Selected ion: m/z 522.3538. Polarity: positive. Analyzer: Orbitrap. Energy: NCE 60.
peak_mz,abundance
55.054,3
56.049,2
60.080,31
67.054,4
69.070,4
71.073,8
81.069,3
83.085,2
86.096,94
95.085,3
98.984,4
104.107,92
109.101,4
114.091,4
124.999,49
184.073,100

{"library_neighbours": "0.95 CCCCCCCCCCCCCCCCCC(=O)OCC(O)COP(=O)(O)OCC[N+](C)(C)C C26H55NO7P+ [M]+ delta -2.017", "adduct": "[M]+", "formula": "C26H53NO7P+", "fragments": "184.073 C5H15NO4P+, 124.999 C2H6O4P+, 104.107 C5H14NO+, 86.096 C5H12N+, 60.080 C3H10N+", "class": "Glycerophospholipids", "name": "1-Oleoylglycerophosphocholine", "smiles": "CCCCCCCCC=CCCCCCCCC(=O)OCC(O)COP(=O)(O)OCC[N+](C)(C)C"}
